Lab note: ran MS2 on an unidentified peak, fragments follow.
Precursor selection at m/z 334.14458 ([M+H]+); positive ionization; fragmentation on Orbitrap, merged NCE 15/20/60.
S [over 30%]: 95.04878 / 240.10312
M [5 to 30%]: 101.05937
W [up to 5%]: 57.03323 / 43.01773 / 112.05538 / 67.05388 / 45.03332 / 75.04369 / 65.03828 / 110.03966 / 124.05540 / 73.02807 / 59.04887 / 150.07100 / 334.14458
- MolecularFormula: C18H20FNO4
- Structure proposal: Cc1ccc(CN(C(=O)C2OCCOC2C)c2ccc(F)cc2)o1
